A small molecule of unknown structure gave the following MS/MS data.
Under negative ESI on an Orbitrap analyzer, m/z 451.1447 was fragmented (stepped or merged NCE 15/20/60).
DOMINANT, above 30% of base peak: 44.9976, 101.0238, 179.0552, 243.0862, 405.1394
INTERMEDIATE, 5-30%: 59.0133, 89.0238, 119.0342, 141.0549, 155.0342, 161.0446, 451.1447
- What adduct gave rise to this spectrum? [M+HCOO]-
- Precursor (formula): C18H27O13-
- Peak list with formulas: 405.1394 C17H25O11-, 243.0862 C11H15O6-, 179.0552 C6H11O6-, 155.0342 C7H7O4-, 141.0549 C7H9O3-, 101.0238 C4H5O3-, 89.0238 C3H5O3-, 44.9976 CHO2-
- Losses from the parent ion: CH2O2 (formic acid from the adduct) to 405.1394
- Key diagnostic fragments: 59.0133 = acetate or sugar cross-ring ion
- What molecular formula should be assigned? C17H26O11
- Identify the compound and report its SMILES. COC(=O)C1=COC(OC2OC(CO)C(O)C(O)C2O)C2C(C)OC(O)CC12
- Which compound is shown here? Morroniside
- Taxonomic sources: Lonicera tatarica, Lonicera japonica, Cornus officinalis, Lonicera periclymenum, among others
